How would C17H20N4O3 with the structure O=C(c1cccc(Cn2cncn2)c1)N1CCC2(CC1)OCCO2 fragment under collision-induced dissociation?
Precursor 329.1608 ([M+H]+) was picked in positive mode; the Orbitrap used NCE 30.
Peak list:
45.033 | 0.02 / 83.049 | 1.00 / 99.044 | 0.31 / 119.049 | 0.07 / 127.075 | 0.12 / 134.059 | 0.04 / 186.066 | 0.17 / 203.092 | 0.10 / 215.093 | 0.04 / 260.127 | 0.03 / 285.134 | 0.02 / 329.161 | 0.03
